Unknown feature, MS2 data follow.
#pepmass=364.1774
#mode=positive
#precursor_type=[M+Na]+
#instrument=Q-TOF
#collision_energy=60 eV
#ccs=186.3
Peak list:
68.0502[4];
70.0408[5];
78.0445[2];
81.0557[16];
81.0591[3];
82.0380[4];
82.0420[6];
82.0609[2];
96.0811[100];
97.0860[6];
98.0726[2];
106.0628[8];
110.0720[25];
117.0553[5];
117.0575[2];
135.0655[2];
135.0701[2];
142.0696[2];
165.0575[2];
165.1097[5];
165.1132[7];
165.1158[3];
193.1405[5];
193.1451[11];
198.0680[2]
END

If [M+Na]+ is correct, the neutral compound is 364.1774 - 22.9892 = 341.1882 Da.
Taking C15H27N5O2S from the 30 candidates at 10 ppm (-1.1 ppm error, RDBE 5).
Fragment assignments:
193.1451 C10H17N4+, loss of C5H10NNaO2S
165.1132 C8H13N4+, loss of C7H14NNaO2S
110.0720 C5H8N3+, loss of C10H19N2NaO2S
106.0628 C5H9NNa+, loss of C10H18N4O2S
96.0811 C6H10N+, loss of C9H17N4NaO2S
81.0557 C3H8NNa+, loss of C12H19N4O2S
70.0408 C2H4N3+, loss of C13H23N2NaO2S
Possible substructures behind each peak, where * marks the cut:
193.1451 *C1CCCN(Cc2ncnn2CC)C1
110.0720 *Cc1ncnn1CC
106.0628 *NC1CCCC1
96.0811 *CN1CCCC(*)C1
This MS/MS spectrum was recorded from CCn1ncnc1CN1CCCC(S(=O)(=O)NC2CCCC2)C1, which has the formula C15H27N5O2S.
